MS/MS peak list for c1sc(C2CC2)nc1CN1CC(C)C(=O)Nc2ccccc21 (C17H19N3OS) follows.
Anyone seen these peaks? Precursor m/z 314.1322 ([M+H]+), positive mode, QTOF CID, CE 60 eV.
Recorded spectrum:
68.050:14[C4H6N+] 70.996:100 92.050:6[C6H6N+] 98.006:3[C4H4NS+] 119.061:42[C7H7N2+] 123.014:5[C6H5NS+] 126.038:6[C6H8NS+] 130.066:4[C9H8N+] 133.077:11[C8H9N2+] 137.031:3[C7H7NS+] 138.038:34[C7H8NS+] 157.077:3[C10H9N2+]
CCS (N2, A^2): 170.2
